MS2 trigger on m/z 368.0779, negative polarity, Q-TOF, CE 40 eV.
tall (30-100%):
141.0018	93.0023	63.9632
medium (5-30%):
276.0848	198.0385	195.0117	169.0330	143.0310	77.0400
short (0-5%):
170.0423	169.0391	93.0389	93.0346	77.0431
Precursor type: [M-H]-
Assigned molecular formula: C17H17F2NO4S
Which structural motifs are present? amide, benzene ring
Deduced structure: CCS(=O)(=O)c1ccccc1C(=O)NCc1ccc(OC(F)F)cc1
